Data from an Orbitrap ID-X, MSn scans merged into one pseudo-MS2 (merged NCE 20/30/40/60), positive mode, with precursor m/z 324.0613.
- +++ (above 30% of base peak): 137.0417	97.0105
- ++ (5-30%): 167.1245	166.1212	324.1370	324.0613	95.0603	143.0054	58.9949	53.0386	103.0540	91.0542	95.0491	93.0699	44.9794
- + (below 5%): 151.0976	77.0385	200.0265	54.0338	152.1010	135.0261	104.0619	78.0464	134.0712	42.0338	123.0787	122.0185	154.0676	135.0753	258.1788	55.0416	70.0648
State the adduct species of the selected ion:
[M+H-H2O]+
Possible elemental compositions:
C16H11N3O6 (-0.6 ppm), C25H8FN (+1.5 ppm), C16H17ClFNO2S (-2.0 ppm); 48 CHNOPSFCl formulas within 5 ppm
State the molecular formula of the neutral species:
C16H17ClFNO2S
Formula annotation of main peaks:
143.0054 C7H5ClF+, 137.0417 C8H9S+, 135.0261 C8H7S+, 97.0105 C5H5S+, 91.0542 C7H7+, 77.0385 C6H5+, 54.0338 C3H4N+, 53.0386 C4H5+
Which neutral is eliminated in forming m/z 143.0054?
C9H11NOS
IHD?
8
Resolved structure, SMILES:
CC(O)(CNC(=O)Cc1c(F)cccc1Cl)Cc1ccsc1
